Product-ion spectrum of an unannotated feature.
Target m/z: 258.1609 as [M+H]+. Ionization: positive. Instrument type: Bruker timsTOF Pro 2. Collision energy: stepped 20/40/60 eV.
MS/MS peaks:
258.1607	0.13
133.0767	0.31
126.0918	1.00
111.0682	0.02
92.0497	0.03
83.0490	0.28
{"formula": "C15H19N3O", "groups": "amide; benzene ring; imidazole", "smiles": "Cc1nc2ccccc2n1CCNC(=O)C1CC1C", "name": "2-methyl-N-[2-(2-methyl-1H-1,3-benzodiazol-1-yl)ethyl]cyclopropane-1-carboxamide"}
